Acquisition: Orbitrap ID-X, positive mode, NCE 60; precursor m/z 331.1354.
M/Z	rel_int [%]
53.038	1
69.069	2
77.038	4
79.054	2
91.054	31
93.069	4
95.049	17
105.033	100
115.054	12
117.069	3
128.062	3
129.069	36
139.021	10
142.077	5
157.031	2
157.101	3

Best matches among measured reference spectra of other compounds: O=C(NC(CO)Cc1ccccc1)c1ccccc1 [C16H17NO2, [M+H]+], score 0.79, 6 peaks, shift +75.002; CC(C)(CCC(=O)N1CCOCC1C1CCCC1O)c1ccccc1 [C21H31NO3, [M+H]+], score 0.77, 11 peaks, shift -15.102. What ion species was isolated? [M+H]+. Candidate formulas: C11H26N2O5S2 (-0.6 ppm), C12H16F6N4 (+0.6 ppm), C19H22O3S (-2.6 ppm); 31 CHNOPSFCl formulas within 5 ppm. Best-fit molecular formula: C19H22O3S. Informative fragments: 105.033 = benzoyl, 77.038 = phenyl. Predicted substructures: sulfone; ketone; benzene ring. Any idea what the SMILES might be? Cc1ccc(S(=O)(=O)CCCCCC(=O)c2ccccc2)cc1.
